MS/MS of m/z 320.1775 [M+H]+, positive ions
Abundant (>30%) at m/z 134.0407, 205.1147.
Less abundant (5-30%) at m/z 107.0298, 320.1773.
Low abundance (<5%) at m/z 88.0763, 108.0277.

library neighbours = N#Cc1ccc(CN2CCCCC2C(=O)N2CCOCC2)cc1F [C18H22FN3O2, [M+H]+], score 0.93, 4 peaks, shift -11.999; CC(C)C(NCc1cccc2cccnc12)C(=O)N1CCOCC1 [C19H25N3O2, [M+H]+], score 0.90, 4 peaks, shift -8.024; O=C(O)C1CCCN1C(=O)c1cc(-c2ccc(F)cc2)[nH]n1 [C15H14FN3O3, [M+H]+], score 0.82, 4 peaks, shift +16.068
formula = C17H22FN3O2
fragments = 205.1147 C12H14FN2+, 134.0407 C8H5FN+, 107.0298 C7H4F+
smiles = CC(C)C(NCc1cc(C#N)ccc1F)C(=O)N1CCOCC1
instrument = Bruker timsTOF Pro 2
collision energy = stepped 20/40/60 eV
ccs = 178.1
